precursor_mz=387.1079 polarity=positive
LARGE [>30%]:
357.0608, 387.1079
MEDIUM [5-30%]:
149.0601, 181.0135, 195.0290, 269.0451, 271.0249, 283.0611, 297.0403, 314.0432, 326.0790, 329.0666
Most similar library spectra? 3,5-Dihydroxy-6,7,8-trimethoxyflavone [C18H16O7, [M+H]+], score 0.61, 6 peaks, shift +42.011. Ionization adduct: [M+H]+. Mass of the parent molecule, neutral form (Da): 386.1002. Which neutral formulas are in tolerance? C17H18F3N2O3P (-0.2 ppm), C20H18O8 (+1.2 ppm), C12H16FN8O4P (-2.6 ppm), C14H14N10O2S (-4.1 ppm), C14H20ClN6O3P (-4.3 ppm); 83 CHNOPSFCl formulas within 5 ppm. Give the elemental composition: C20H18O8. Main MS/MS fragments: 357.0608 C18H13O8+; 329.0666 C17H13O7+; 326.0790 C18H14O6+. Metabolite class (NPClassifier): Shikimates and Phenylpropanoids > Isoflavonoids. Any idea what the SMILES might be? c1oc2cc3c(c(OC)c2c(=O)c1-c1cc(OC)c(OC)c(OC)c1)OCO3. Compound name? Irisflorentin. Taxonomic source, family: Iridaceae. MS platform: Orbitrap ID-X. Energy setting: NCE 20/45/60 merged.
